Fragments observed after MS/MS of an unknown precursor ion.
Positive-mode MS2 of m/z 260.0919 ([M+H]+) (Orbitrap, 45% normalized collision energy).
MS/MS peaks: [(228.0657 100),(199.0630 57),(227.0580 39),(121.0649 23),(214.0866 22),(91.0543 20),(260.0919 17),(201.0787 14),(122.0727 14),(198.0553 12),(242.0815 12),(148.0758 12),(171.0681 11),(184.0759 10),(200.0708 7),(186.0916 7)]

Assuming [M+H]+, subtracting the adduct gives 260.0919 - 1.0073 = 259.0846 Da for the neutral.
Mass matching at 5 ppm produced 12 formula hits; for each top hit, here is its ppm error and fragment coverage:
C6H15ClFN5O3 -0.5 ppm, 97%
C14H13NO4 +0.6 ppm, 100%
C12H15F2NOS +1.5 ppm, 61%
C8H14N5O3P +4.6 ppm, 52%
C14H13NO4 (+0.6 ppm, RDBE 9) gives the best fit to the product ions.
Observed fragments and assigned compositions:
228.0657 C13H10NO3+, loss of methanol (CH4O)
227.0580 C13H9NO3+, loss of CH5O
214.0866 C13H12NO2+, loss of formic acid (or H2O + CO) (CH2O2)
201.0787 C12H11NO2+, loss of C2H3O2
199.0630 C12H9NO2+, loss of C2H5O2
198.0553 C12H8NO2+, loss of C2H6O2
122.0727 C8H10O+, loss of C6H4NO3
121.0649 C8H9O+, loss of C6H5NO3
91.0543 C7H7+, loss of C7H7NO4
Observed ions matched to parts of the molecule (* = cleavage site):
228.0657 *c1ccc(C)cc1-n1cc(C(=O)O)ccc1=O
227.0580 *c1ccc(C)cc1-n1cc(C(=O)O)ccc1=O
214.0866 *c1ccc(=O)n(-c2cc(C)ccc2OC)c1
122.0727 *c1cc(C)ccc1OC
The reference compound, COc1ccc(C)cc1-n1cc(C(=O)O)ccc1=O, has the formula C14H13NO4.
